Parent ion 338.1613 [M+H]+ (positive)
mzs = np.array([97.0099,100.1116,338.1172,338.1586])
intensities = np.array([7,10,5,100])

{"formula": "C18H19N5O2", "smiles": "NC1(C(=O)Nc2ccc3nc(-c4ccccn4)[nH]c3c2)CCOCC1", "instrument": "Orbitrap ID-X", "collision_energy": "20% (normalized)"}
